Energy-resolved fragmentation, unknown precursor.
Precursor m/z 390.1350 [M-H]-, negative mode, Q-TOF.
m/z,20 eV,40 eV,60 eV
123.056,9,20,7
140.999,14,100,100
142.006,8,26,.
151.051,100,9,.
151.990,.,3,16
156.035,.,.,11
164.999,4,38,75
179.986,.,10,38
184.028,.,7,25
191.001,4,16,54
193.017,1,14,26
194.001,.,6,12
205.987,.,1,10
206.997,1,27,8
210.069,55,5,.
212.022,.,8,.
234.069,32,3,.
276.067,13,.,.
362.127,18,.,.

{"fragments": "210.069 C11H13ClNO-, 194.001 C9H5ClNO2-, 179.986 C8H3ClNO2-, 151.990 C7H3ClNO-, 142.006 C6H5ClNO-", "formula": "C18H22ClN5O3", "smiles": "CN(C)C(=O)Cn1cc(C(=O)Nc2cc(Cl)ccc2OCC2CCC2)nn1", "name": "N-[5-chloro-2-(cyclobutylmethoxy)phenyl]-1-[(dimethylcarbamoyl)methyl]-1H-1,2,3-triazole-4-carboxamide"}
